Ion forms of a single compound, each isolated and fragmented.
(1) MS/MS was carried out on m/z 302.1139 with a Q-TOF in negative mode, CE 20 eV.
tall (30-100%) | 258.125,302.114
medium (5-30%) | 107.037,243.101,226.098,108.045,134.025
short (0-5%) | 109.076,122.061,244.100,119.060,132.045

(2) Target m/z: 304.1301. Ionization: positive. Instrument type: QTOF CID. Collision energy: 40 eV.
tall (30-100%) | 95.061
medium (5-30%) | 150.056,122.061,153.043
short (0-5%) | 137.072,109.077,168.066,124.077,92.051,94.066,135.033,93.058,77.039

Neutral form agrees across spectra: 303.1212 from 302.1139 as [M-H]-, 303.1228 from 304.1301 as [M+H]+.
{"formula": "C15H17N3O4", "fragments": "from the [M-H]- precursor, 258.125 C14H16N3O2-; 226.098 C13H12N3O-; 134.025 C7H4NO2-; 109.076 C6H9N2-; 108.045 C6H6NO-", "smiles": "COc1cc(C(=O)O)ccc1NC(=O)CCc1cnn(C)c1"}
